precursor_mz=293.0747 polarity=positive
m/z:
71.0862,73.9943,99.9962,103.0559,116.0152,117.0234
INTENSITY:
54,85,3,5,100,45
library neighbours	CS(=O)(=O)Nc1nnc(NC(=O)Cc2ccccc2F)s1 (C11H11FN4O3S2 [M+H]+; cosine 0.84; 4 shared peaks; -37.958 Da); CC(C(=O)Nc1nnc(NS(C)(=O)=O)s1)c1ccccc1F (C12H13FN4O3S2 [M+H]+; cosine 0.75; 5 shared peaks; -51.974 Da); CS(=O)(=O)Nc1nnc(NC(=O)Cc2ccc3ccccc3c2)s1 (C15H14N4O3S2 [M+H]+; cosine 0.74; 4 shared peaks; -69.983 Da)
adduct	[M+H]+
neutral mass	292.0664
candidate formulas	C9H16N4O3S2 (+3.6 ppm), C7H13FN8S2 (-4.9 ppm), C10H14F5O2P (+7.8 ppm), C12H18FO3PS (-8.2 ppm), C9H19ClF2N2S2 (+9.6 ppm); 55 CHNOPSFCl formulas within 10 ppm
formula	C9H16N4O3S2
smiles	N(C(=O)C(C)(C)CC)c1nnc(NS(C)(=O)=O)s1
instrument	Bruker timsTOF Pro 2
collision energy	60 eV
